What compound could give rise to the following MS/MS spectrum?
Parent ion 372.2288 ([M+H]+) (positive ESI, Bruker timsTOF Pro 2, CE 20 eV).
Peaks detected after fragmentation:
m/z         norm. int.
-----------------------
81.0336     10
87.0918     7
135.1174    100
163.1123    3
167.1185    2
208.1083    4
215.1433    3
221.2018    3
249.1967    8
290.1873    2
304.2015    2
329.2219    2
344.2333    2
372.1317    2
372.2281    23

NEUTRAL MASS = 371.2209
PRECURSOR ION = C21H30N3O3+
FRAGMENTS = 249.1967 C15H25N2O+, 221.2018 C14H25N2+, 215.1433 C15H19O+, 208.1083 C10H14N3O2+, 135.1174 C10H15+, 87.0918 C4H11N2+, 81.0336 C5H5O+
FORMULA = C21H29N3O3
RDBE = 9
GROUPS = amide, urea, piperazine, furan
SMILES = O=C(NCc1ccco1)N1CCN(C(=O)C23CC4CC(CC(C4)C2)C3)CC1
NAME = 4-(adamantane-1-carbonyl)-N-[(furan-2-yl)methyl]piperazine-1-carboxamide
